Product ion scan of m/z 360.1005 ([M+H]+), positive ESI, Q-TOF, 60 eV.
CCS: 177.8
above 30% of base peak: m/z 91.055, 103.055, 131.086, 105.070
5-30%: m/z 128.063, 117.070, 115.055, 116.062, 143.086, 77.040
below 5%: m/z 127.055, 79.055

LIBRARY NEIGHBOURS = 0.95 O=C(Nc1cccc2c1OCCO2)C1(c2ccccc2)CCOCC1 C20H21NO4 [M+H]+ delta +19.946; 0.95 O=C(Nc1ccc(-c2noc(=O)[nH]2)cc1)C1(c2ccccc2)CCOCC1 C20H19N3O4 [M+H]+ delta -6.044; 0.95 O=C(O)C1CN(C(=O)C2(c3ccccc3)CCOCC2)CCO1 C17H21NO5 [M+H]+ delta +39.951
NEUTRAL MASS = 359.0924
CANDIDATE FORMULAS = C16H19ClFNO5 (-1.0 ppm), C19H18ClNO4 (+2.2 ppm), C14H19Cl2N5O2 (+4.6 ppm), C13H19ClN5O3P (+5.1 ppm), C9H13F4N7O4 (-9.2 ppm); 107 CHNOPSFCl formulas within 10 ppm
FORMULA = C19H18ClNO4
PRECURSOR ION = C19H19ClNO4+
DIAGNOSTIC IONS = 77.040 = phenyl
GROUPS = amide, benzene ring, aryl chloride
SMILES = O1COc2cc(NC(=O)C3(c4ccccc4)CCOCC3)c(Cl)cc21
